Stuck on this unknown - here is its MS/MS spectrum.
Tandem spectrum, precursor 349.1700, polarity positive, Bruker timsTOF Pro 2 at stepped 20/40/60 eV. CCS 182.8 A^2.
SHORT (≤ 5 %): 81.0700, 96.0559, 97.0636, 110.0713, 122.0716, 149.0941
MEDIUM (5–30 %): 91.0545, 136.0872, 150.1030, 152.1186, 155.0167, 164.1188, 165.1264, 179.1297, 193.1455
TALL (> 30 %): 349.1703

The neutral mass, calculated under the [M+H]+ assumption, is 349.1700 - 1.0073 = 348.1627 Da.
Exam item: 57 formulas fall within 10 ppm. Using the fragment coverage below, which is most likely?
C10H24N10S2 +0.1 ppm, 100%
C15H18F2N8 +1.4 ppm, 100%
C17H24N4O2S +2.1 ppm, 100%
C13H24N4O7 -5.1 ppm, 100%
The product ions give C17H24N4O2S and C10H24N10S2 the same support; formula: C17H24N4O2S (+2.1 ppm, RDBE 8).
Assigned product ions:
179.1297 C9H15N4+, loss of C8H10O2S
164.1188 C9H14N3+, loss of C8H11NO2S
150.1030 C8H12N3+, loss of C9H13NO2S
136.0872 C7H10N3+, loss of C10H15NO2S
91.0545 C7H7+, loss of C10H18N4O2S
Substructures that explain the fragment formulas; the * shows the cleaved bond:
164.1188 *Cc1nnc2n1CC(C)(C)CC2
150.1030 *c1nnc2n1CC(C)(C)CC2
91.0545 *c1ccc(C)cc1
Structure: Cc1ccc(S(=O)(=O)N(C)Cc2nnc3n2CC(C)(C)CC3)cc1 (C17H24N4O2S).
